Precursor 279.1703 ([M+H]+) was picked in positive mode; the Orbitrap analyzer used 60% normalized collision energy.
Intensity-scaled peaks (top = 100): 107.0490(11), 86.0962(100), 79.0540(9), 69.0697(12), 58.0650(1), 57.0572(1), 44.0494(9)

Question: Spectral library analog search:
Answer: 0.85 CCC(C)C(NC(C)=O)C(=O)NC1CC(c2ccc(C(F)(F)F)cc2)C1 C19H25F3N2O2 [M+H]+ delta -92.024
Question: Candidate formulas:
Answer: C15H22N2O3 (-0.1 ppm), C13H24F2N2S (+0.7 ppm), C8H22N8OS (-2.5 ppm), C10H23ClN6O (+3.0 ppm), C9H23N6O2P (+3.6 ppm); 6 CHNOPSFCl formulas within 5 ppm
Question: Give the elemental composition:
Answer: C15H22N2O3
Question: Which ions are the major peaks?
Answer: 86.0962 C5H12N+, 79.0540 C6H7+, 69.0697 C5H9+, 44.0494 C2H6N+
Question: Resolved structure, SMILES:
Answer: CCC(N)(CC)C(=O)NC(CC(=O)O)c1ccccc1
